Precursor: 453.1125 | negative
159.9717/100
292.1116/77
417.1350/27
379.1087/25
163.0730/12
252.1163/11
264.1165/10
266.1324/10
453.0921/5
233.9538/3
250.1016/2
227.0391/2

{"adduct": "[M+Cl]-", "neutral_mass": "418.1433", "candidate_formulas": "C18H20ClFN8O (-0.4 ppm), C9H21F6N8O2P (+0.4 ppm), C19H18N10S (-1.3 ppm), C21H18F4N4O (+3.4 ppm), C19H15FN10O (+4.0 ppm); 97 CHNOPSFCl formulas within 5 ppm", "formula": "C18H20ClFN8O", "precursor_ion": "C18H20Cl2FN8O-", "fragments": "417.1350 C18H19ClFN8O-, 163.0730 C6H7N6-", "instrument": "Orbitrap ID-X", "collision_energy": "NCE 30%"}
